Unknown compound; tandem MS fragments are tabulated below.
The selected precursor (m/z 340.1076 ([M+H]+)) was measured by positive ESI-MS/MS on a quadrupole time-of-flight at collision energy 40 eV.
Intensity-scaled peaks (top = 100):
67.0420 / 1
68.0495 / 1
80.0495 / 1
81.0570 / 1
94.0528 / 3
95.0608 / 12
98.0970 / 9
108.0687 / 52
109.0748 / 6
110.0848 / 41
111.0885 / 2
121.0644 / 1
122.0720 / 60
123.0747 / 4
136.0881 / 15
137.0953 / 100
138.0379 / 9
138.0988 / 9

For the [M+H]+ case the neutral comes to 340.1076 - 1.0073 = 339.1003 Da.
Of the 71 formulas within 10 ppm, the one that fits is C13H17N5O4S (+0.6 ppm, RDBE 8).
Fragments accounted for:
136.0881 C7H10N3+, loss of C6H8N2O4S
122.0720 C6H8N3+, loss of C7H10N2O4S
108.0687 C6H8N2+, loss of C7H10N3O4S
95.0608 C5H7N2+, loss of C8H11N3O4S
Substructures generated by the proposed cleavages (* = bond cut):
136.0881 *Nc1ccc(N(C)C)nc1
95.0608 *Nc1ccc(*)nc1
Candidate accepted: CN(C)c1ccc(NS(=O)(=O)c2cn(C)c(=O)n(C)c2=O)cn1, C13H17N5O4S.
